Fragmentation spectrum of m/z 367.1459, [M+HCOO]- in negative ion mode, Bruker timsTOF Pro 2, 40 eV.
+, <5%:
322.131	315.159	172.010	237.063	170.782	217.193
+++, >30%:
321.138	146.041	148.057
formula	C20H19FN2O
smiles	O=C(Cc1c[nH]c2ccc(F)cc12)NCC1(c2ccccc2)CC1
name	2-(5-fluoro-1H-indol-3-yl)-N-[(1-phenylcyclopropyl)methyl]acetamide
